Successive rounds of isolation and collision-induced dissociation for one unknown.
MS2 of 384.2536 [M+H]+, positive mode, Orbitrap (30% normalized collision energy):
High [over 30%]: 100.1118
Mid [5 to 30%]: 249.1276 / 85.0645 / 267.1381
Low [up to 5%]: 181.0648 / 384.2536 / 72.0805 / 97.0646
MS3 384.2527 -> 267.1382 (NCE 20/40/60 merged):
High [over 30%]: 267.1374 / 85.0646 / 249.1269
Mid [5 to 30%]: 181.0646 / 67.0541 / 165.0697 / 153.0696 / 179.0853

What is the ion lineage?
C24H34NO3+ -(C6H15NO)-> C18H19O2+
- Molecular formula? C24H33NO3
- Output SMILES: C(=O)(OCCN(CC)CC)C(Cc1cccc2ccccc12)CC1CCCO1
